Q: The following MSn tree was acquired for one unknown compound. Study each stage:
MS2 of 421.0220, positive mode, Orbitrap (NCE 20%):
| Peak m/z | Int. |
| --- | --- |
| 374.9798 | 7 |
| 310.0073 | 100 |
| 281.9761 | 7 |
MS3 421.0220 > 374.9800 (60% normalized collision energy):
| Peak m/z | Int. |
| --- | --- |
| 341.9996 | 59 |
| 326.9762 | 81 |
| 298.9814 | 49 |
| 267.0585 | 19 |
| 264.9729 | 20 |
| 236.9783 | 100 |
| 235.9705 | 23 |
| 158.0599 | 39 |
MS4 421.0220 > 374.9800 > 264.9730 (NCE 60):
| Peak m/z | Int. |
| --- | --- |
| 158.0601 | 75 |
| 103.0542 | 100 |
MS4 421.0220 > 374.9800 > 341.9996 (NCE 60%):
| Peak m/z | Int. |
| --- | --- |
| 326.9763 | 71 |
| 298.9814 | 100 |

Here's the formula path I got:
C18H18BrN2O3S+ -(C2H6O)-> C16H12BrN2O2S+ -(C5H4NS)-> C11H8BrNO2+
C18H18BrN2O3S+ -(C2H6O)-> C16H12BrN2O2S+ -(HS)-> C16H11BrN2O2+
{"adduct": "[M+H]+", "formula": "C18H17BrN2O3S", "smiles": "CCOC(=O)c1c(CSc2ccccn2)n(C)c2cc(Br)c(O)cc12"}
